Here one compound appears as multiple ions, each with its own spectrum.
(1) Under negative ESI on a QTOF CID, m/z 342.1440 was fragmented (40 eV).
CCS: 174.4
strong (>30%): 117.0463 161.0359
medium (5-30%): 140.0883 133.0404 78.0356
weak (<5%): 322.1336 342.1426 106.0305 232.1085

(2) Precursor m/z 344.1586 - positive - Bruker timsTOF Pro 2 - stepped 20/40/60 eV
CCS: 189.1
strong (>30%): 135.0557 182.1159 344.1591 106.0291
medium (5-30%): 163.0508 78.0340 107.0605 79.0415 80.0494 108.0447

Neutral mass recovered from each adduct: 343.1513 from 342.1440 as [M-H]-, 343.1513 from 344.1586 as [M+H]+.
{"formula": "C16H20F3N3O2", "fragments": "from the [M+H]+ precursor, 182.1159 C8H15F3N+, 163.0508 C8H7N2O2+, 135.0557 C7H7N2O+, 106.0291 C6H4NO+, 78.0340 C5H4N+", "smiles": "CC1(C)CN(C(=O)CNC(=O)c2cccnc2)CCC1C(F)(F)F", "name": "N-{2-[3,3-dimethyl-4-(trifluoromethyl)piperidin-1-yl]-2-oxoethyl}pyridine-3-carboxamide"}
